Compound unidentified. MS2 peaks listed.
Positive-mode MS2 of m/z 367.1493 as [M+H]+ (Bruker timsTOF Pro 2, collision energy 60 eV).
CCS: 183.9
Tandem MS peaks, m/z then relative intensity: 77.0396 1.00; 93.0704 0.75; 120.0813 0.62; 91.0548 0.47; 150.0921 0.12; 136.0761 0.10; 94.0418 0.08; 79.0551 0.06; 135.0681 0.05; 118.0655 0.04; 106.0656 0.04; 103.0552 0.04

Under [M+H]+, neutral M equals 367.1493 - 1.0073 = 366.1420 Da.
formula_candidates=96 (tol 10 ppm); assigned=C16H17F3N6O; error=+1.2 ppm; rdbe=10
Can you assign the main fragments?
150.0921 C9H12NO+, loss of C7H6F3N5
136.0761 C8H10NO+, loss of C8H8F3N5
120.0813 C8H10N+, loss of C8H8F3N5O
118.0655 C8H8N+, loss of C8H10F3N5O
106.0656 C7H8N+, loss of C9H10F3N5O
91.0548 C7H7+, loss of C9H11F3N6O
Fragment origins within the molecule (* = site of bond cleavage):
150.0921 *Cc1ncc(C)c(OC)c1C
136.0761 *c1ncc(C)c(OC)c1C
120.0813 *Cc1ncc(C)c(*)c1C
118.0655 *Cc1ncc(C)c(*)c1C
Output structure COc1c(C)cnc(CN(C)c2cc(C(F)(F)F)nc3ncnn23)c1C, formula C16H17F3N6O.
